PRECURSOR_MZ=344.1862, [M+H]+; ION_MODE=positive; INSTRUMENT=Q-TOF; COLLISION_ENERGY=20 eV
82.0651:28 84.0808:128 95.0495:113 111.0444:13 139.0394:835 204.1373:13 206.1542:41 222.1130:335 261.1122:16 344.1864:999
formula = C20H25NO4
fragments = 222.1130 C12H16NO3+; 206.1542 C13H20NO+; 139.0394 C7H7O3+; 95.0495 C6H7O+; 84.0808 C5H10N+
diagnostic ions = 84.0808 = tetrahydropyridinium (piperidine type)
groups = carboxylic acid, tertiary amine, benzene ring, piperidine, furan
smiles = c1(CN2CCC(Oc3cc(C)ccc3C)CC2)cc(C)c(C(=O)O)o1
name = 5-{[4-(2,5-dimethylphenoxy)piperidin-1-yl]methyl}-3-methylfuran-2-carboxylic acid
